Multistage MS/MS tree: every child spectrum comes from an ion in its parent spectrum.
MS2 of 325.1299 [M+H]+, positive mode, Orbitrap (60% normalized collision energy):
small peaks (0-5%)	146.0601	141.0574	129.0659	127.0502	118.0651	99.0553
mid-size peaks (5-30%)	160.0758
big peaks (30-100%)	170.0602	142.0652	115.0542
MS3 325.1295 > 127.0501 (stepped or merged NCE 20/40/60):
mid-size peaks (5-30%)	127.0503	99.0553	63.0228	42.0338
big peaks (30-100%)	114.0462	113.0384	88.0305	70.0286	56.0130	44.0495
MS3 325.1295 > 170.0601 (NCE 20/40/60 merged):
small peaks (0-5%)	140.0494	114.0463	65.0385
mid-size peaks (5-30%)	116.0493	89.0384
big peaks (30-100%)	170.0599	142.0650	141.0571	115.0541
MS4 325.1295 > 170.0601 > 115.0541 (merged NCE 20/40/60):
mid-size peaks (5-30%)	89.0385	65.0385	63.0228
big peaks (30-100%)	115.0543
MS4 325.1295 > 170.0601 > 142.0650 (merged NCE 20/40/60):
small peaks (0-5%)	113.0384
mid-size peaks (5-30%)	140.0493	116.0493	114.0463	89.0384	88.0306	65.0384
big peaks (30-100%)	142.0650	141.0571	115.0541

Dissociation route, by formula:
C17H17N4O3+ -(C12H10N2O)-> C5H7N2O2+
C17H17N4O3+ -(C6H9N3O2)-> C11H8NO+ -(C2HNO)-> C9H7+
C17H17N4O3+ -(C6H9N3O2)-> C11H8NO+ -(CO)-> C10H8N+
Deduce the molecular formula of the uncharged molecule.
C17H16N4O3
Compound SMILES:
O=C(c1ccc(-n2cccc2)cc1)N1CC(N2C(=O)CNC2=O)C1
